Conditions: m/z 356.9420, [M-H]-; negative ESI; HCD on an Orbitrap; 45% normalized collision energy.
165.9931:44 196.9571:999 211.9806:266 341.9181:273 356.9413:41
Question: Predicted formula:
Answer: C14H9Cl3N2OS
Question: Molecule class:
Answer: Ethers
Question: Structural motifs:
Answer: thioether; benzene ring; imidazole; aryl chloride
Question: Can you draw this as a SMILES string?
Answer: CSc1nc2cc(Oc3cccc(Cl)c3Cl)c(Cl)cc2[nH]1
Question: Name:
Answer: Triclabendazole
